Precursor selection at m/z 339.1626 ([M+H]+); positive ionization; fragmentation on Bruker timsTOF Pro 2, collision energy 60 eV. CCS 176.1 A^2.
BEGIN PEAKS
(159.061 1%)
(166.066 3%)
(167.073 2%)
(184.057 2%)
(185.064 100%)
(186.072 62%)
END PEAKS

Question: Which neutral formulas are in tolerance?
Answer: C15H27FO5S (-3.0 ppm), C19H19FN4O (+3.1 ppm), C9H17F3N10O (+4.2 ppm), C16H29ClFO2P (-7.2 ppm); 46 CHNOPSFCl formulas within 10 ppm
Question: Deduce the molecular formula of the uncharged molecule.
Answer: C19H19FN4O
Question: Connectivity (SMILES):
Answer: O=C(NCCn1cccc1)NC(c1ccc(F)cc1)c1ccccn1
Question: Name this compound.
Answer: 1-[(4-fluorophenyl)(pyridin-2-yl)methyl]-3-[2-(1H-pyrrol-1-yl)ethyl]urea
